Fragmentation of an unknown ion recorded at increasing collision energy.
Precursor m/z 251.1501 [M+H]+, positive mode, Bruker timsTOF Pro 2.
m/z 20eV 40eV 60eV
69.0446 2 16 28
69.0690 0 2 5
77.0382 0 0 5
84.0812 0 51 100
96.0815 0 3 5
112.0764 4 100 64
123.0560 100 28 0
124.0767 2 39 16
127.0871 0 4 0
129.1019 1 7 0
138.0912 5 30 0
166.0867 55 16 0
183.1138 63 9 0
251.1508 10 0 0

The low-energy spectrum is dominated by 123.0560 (C6H7N2O+), the high-energy spectrum by 84.0812 (C5H10N+).
{"fragments": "183.1138 C9H15N2O2+; 166.0867 C9H12NO2+; 138.0912 C8H12NO+; 124.0767 C7H10NO+; 123.0560 C6H7N2O+; 112.0764 C6H10NO+; 84.0812 C5H10N+; 69.0446 C3H5N2+", "formula": "C12H18N4O2", "smiles": "NC(=O)C1CCCN(C(=O)CCn2cccn2)C1"}
